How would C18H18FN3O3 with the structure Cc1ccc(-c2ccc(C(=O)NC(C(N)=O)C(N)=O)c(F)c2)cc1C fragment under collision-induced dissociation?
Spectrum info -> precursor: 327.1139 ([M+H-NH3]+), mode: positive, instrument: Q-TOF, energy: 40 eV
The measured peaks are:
183.0610(3) C13H8F+
184.0686(14) C13H9F+
199.0919(5) C14H12F+
227.0874(100) C15H12FO+
228.1182(6) C15H15FN+
238.1026(12) C16H13FN+
240.1183(5) C16H15FN+
284.1077(3) C17H15FNO2+
